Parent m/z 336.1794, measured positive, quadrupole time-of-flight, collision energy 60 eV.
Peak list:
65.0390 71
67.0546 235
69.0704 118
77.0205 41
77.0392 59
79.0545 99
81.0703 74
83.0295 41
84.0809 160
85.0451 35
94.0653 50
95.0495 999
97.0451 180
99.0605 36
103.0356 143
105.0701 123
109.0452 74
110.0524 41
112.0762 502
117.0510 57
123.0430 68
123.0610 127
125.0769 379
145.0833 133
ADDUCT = [M+H]+
FORMULA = C16H24F3NO3
SMILES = C1CC(C(F)(F)F)CCC1CC(=O)NC1CCCC1C(=O)OC
